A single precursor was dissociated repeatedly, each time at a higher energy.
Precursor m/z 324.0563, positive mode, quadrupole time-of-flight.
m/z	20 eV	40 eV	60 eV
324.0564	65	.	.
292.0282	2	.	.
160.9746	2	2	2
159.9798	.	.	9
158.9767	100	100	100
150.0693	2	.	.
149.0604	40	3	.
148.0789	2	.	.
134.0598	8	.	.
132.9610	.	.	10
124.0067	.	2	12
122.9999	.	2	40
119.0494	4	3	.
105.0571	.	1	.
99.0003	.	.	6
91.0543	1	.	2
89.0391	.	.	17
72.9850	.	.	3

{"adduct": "[M+H]+", "formula": "C16H15Cl2NO2", "smiles": "COCc1cccc(C(=O)NCc2ccc(Cl)cc2Cl)c1"}
